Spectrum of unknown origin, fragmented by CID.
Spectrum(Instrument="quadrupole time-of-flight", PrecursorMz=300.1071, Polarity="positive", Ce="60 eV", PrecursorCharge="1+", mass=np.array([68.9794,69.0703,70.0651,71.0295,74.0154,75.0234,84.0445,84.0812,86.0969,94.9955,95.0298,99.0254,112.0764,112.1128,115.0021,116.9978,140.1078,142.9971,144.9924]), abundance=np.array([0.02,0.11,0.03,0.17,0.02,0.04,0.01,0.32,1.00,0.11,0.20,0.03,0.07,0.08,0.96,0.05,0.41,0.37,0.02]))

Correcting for [M+H]+, the parent compound comes out at 300.1071 - 1.0073 = 299.0998 Da.
Formula: C14H18FNO3S, +2.3 ppm, RDBE 6 (one of 34 candidates at 10 ppm).
Main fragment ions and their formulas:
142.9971 C6H4FOS+, loss of C8H15NO2
140.1078 C8H14NO+, loss of C6H5FO2S
115.0021 C5H4FS+, loss of C9H15NO3
95.0298 C6H4F+, loss of C8H15NO3S
94.9955 C5H3S+, loss of C9H16FNO3
86.0969 C5H12N+, loss of C9H7FO3S
84.0812 C5H10N+, loss of C9H9FO3S; tetrahydropyridinium (piperidine type)
Substructure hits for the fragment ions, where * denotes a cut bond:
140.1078 *CCC(=O)N1CCCCC1
95.0298 *c1ccccc1F
86.0969 *N1CCCCC1
84.0812 *N1CCCCC1
Compound: O=C(CCS(=O)(=O)c1ccccc1F)N1CCCCC1; Formula: C14H18FNO3S
